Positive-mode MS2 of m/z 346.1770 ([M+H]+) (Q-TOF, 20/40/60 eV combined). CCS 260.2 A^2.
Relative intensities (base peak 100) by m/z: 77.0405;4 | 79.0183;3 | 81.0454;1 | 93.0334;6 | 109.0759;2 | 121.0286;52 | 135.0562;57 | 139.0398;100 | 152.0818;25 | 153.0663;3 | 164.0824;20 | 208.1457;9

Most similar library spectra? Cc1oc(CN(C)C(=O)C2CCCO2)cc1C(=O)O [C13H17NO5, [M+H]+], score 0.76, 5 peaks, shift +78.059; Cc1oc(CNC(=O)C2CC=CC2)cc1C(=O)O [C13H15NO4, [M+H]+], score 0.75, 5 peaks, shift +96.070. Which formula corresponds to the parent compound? C18H23N3O4. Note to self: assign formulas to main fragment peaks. 208.1457 C11H18N3O+; 164.0824 C8H10N3O+; 152.0818 C7H10N3O+; 139.0398 C7H7O3+; 135.0562 C7H7N2O+; 121.0286 C7H5O2+; 93.0334 C6H5O+; 77.0405 C6H5+. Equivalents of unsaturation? 9. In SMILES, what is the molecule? Cc1oc(CNC(=O)c2cc(C3CC3)n(C(C)(C)C)n2)cc1C(=O)O.
